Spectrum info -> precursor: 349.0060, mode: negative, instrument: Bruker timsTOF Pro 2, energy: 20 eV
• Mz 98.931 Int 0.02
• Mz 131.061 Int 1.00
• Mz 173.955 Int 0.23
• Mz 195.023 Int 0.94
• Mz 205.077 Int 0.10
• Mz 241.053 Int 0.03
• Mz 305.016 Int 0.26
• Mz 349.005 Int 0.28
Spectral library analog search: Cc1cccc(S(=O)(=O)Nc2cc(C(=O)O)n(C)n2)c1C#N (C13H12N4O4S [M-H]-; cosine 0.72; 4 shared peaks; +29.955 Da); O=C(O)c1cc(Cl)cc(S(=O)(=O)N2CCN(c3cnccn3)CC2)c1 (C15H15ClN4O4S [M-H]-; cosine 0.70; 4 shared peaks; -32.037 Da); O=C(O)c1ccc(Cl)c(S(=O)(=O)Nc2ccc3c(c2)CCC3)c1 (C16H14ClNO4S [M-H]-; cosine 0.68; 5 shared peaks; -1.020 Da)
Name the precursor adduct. [M-H]-
Theoretical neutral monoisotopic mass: 350.0128
Formula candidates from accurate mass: C15H11ClN2O4S (+1.3 ppm), C11H4F2N8O2S (-3.8 ppm), C12H7ClN6O5 (-9.6 ppm), C19H11O3PS (-9.6 ppm); 143 CHNOPSFCl formulas within 10 ppm
Molecular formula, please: C15H11ClN2O4S
Can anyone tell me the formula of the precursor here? C15H10ClN2O4S-
Which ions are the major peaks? 305.016 C14H10ClN2O2S-; 195.023 C8H7N2O2S-; 173.955 C6H3ClO2S-; 131.061 C8H7N2-
Groups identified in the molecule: carboxylic acid; aniline nitrogen; nitrile; sulfonamide; benzene ring; aryl chloride
Suggested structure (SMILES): CN(c1cccc(C#N)c1)S(=O)(=O)c1cc(C(=O)O)ccc1Cl
